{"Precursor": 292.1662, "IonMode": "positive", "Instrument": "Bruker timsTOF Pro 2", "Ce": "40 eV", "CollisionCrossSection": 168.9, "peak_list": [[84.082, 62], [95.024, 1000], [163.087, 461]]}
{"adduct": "[M+H]+", "formula": "C15H21N3O3", "smiles": "O=C(O)C1CCCCN1C(=O)c1ccn(C2CCCC2)n1", "name": "1-(1-cyclopentyl-1H-pyrazole-3-carbonyl)piperidine-2-carboxylic acid"}
